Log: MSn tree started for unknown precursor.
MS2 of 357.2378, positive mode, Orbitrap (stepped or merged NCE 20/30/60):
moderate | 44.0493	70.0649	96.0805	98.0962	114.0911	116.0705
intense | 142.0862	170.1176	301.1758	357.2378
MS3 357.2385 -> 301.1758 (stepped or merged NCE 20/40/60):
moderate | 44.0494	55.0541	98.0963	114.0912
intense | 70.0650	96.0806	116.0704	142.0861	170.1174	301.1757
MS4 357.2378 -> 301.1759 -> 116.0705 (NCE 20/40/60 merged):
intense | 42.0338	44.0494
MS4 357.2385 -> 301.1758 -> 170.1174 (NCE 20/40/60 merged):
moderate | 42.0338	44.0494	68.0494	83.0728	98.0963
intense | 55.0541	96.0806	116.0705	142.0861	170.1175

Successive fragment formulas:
C18H33N2O5+ -(C4H8)-> C14H25N2O5+ -(C9H15NO3)-> C5H10NO2+
C18H33N2O5+ -(C4H8)-> C14H25N2O5+ -(C5H9NO3)-> C9H16NO2+
- Ionized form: [M+H]+
- Formula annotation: C18H32N2O5
- Connectivity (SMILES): CCOC(=O)CN1CCC(OC2CC(NC(=O)OC(C)(C)C)C2)CC1
